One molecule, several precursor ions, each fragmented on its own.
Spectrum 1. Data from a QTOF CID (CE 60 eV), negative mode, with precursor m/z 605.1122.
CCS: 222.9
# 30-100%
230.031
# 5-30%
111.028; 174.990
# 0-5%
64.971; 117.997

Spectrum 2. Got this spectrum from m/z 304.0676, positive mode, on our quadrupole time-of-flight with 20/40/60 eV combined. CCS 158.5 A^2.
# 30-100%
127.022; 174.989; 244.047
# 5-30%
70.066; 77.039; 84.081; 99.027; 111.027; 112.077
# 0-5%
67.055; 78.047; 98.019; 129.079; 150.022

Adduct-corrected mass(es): 303.0597 from 605.1122 as [2M-H]-; 303.0603 from 304.0676 as [M+H]+.
{"formula": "C12H17NO4S2", "fragments": "from the [2M-H]- precursor, 230.031 C9H12NO2S2-; 174.990 C6H7O2S2-; 111.028 C6H7S-", "smiles": "Cc1cc(C)c(S(=O)(=O)N(CCC(=O)O)C2CC2)s1"}
